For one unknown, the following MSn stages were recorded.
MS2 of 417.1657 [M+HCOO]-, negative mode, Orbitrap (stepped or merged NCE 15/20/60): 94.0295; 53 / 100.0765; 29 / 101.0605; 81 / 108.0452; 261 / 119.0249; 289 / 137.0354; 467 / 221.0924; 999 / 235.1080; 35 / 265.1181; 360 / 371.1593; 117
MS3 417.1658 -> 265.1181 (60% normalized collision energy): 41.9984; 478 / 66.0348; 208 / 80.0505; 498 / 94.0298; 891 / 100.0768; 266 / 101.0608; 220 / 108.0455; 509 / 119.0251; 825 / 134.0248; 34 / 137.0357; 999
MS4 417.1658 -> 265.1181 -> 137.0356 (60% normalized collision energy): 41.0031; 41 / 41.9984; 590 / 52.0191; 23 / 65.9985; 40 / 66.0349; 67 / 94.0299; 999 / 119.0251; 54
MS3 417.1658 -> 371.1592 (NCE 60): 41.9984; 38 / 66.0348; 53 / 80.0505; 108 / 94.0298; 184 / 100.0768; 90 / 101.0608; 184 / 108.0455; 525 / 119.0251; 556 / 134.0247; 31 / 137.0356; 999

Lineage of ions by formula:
C21H25N2O7- -(C8H8O3)-> C13H17N2O4-
C21H25N2O7- -(CH2O2)-> C20H23N2O5-
- What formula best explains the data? C20H24N2O5
- What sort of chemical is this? Organoheterocyclic compounds > Pyridines and derivatives > Pyridinecarboxylic acids and derivatives
- Canonical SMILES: CC(C)CC(=O)NCCn1cc(C(=O)O)c(=O)cc1C(O)c1ccccc1
